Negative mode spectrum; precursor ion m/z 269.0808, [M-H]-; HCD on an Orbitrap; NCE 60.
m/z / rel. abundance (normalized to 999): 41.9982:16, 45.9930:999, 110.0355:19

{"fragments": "45.9930 NO2-", "formula": "C11H15ClN4O2", "smiles": "CCN(Cc1ccc(Cl)nc1)C(=C[N+](=O)[O-])NC", "name": "Nitenpyram"}
